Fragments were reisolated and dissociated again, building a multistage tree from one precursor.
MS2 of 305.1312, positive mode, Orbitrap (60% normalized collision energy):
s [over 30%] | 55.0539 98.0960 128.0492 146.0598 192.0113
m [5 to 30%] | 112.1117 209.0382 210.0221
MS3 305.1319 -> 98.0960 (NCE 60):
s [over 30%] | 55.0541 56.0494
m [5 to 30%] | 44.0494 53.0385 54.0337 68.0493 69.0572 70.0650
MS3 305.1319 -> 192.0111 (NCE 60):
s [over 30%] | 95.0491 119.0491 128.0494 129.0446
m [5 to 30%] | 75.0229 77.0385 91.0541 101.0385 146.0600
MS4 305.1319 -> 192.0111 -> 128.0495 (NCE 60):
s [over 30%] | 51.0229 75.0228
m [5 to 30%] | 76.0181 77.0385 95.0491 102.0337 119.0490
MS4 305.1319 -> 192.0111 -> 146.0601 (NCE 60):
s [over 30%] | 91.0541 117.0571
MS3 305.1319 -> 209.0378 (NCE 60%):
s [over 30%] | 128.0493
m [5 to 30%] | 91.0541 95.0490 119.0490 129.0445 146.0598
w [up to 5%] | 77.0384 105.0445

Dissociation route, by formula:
C16H21N2O2S+ -(C10H9NO2S)-> C6H12N+
C16H21N2O2S+ -(C7H15N)-> C9H6NO2S+ -(O2S)-> C9H6N+
C16H21N2O2S+ -(C7H12)-> C9H9N2O2S+
{"adduct": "[M+H]+", "formula": "C16H20N2O2S", "smiles": "CC1CCCC(C)N1S(=O)(=O)c1cccc2cccnc12", "name": "8-[(2,6-dimethyl-1-piperidinyl)sulfonyl]quinoline"}
